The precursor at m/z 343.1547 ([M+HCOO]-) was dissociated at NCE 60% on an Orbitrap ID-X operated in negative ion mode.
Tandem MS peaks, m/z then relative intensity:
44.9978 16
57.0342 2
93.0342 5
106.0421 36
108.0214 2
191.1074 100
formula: C19H22O3
fragments: 191.1074 C12H15O2-, 106.0421 C7H6O-, 93.0342 C6H5O-
class: Phenylpropanoids and polyketides > Diarylheptanoids > Linear diarylheptanoids
smiles: O=C(CCCCc1ccc(O)cc1)CCc1ccc(O)cc1
name: Acerogenin G
reported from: Parthenocissus tricuspidata, Curcuma kwangsiensis, Acer maximowiczianum
